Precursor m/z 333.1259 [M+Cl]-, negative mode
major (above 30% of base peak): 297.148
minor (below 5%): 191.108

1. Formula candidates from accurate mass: C11H26N2O5S (+0.9 ppm), C19H22O3 (-1.3 ppm), C10H24FN4O3P (-1.7 ppm), C12H22N6OS (-3.6 ppm), C12H19FN6O2 (+3.8 ppm); 14 CHNOPSFCl formulas within 5 ppm
2. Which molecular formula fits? C19H22O3
3. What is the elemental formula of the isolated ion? C19H22ClO3-
4. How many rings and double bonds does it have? 9
5. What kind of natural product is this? Shikimates and Phenylpropanoids / Diarylheptanoids
6. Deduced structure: O=C(CCCCc1ccc(O)cc1)CCc1ccc(O)cc1
7. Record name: Acerogenin G
8. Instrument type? Orbitrap ID-X
9. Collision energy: NCE 20%
